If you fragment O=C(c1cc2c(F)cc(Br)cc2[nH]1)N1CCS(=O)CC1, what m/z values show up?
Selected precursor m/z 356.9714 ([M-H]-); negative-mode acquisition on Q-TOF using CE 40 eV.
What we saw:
Peak m/z|int|Ion
211.952|100|C8H4BrFN-
280.972|38|C11H7BrFN2O-
304.973|24|
78.918|10|Br-
210.942|7|
278.956|7|C11H5BrFN2O-
100.021|5|
297.935|4|
253.962|3|C10H6BrFNO-
320.952|2|C13H7BrFN2S-
